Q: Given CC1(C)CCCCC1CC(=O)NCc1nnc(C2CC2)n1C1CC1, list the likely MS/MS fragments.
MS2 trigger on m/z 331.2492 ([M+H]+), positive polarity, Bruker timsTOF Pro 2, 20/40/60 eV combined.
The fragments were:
<peaks>
    110.0722  3 C5H8N3+
    122.0723  8 C6H8N3+
    137.0831  2 C6H9N4+
    150.1037  7 C8H12N3+
    162.1037  31 C9H12N3+
    179.1301  60 C9H15N4+
    331.2507  100 C19H31N4O+
</peaks>
Collision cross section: 189.9
